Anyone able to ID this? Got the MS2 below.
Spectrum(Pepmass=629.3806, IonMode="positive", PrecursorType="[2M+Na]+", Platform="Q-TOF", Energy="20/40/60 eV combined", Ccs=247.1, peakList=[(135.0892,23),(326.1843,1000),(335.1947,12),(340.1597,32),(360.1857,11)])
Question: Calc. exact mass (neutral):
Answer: 303.1947
Question: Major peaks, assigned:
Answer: 326.1843 C17H25N3NaO2+
Question: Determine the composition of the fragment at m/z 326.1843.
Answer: C17H25N3NaO2+
Question: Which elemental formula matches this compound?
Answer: C17H25N3O2
Question: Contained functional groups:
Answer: amide; aniline nitrogen; benzene ring; pyrrolidine
Question: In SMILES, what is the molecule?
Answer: CC(=O)N(C)CC(=O)NC(C)c1cccc(N2CCCC2)c1
